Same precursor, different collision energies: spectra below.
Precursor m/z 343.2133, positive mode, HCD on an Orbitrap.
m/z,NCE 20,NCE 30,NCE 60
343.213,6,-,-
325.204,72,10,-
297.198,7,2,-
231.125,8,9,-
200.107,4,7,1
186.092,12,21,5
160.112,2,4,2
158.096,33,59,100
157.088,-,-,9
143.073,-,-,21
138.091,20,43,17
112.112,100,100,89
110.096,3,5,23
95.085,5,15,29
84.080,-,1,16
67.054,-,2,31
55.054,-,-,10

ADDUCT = [M+H]+
FORMULA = C19H26N4O2
SMILES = Cc1ccc(-n2nnc(CC(=O)N3CCCC3C(C)(C)O)c2C)cc1
